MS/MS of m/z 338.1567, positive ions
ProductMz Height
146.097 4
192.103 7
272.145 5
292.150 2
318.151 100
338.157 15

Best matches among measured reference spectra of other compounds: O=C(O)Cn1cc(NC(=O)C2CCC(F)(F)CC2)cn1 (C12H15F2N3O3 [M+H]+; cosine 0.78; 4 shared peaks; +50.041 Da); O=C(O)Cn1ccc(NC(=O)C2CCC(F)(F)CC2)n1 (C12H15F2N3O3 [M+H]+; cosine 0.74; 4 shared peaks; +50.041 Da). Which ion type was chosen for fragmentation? [M+H]+. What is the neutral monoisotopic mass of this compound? 337.1489. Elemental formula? C18H21F2NO3. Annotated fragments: 318.151 C18H21FNO3+, 272.145 C17H19FNO+, 146.097 C10H12N+. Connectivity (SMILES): O=C(C1CCC(F)(F)CC1)N1CCC(C(=O)O)(c2ccccc2)C1. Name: 1-(4,4-difluorocyclohexanecarbonyl)-3-phenylpyrrolidine-3-carboxylic acid. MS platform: Bruker timsTOF Pro 2. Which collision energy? 20 eV. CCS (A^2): 179.4.
